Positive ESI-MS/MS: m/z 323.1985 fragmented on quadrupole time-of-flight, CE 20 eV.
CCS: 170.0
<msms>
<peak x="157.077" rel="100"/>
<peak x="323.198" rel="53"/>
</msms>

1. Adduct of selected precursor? [M+H]+
2. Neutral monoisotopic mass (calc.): 322.1906
3. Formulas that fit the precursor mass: C15H31FN2S2 (-0.1 ppm), C18H22N6 (+2.0 ppm), C12H24F2N6O2 (-5.1 ppm), C22H26O2 (-6.4 ppm); 25 CHNOPSFCl formulas within 10 ppm
4. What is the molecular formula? C18H22N6
5. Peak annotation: 157.077 C10H9N2+
6. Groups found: secondary amine, benzene ring, pyrazole
7. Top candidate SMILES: CCc1nc2n(n1)CC(NCc1ccc(-n3cccn3)cc1)CC2
8. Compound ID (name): 2-ethyl-N-{[4-(1H-pyrazol-1-yl)phenyl]methyl}-5H,6H,7H,8H-[1,2,4]triazolo[1,5-a]pyridin-6-amine
